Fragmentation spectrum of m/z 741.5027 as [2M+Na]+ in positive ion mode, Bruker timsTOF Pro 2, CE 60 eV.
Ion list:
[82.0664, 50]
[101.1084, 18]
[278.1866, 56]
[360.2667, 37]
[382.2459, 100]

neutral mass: 359.2573
formula: C21H33N3O2
precursor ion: C42H66N6NaO4+
smiles: CCC(OC1CCCCC1)C(=O)NC1CCN(Cc2cccnc2)CC1
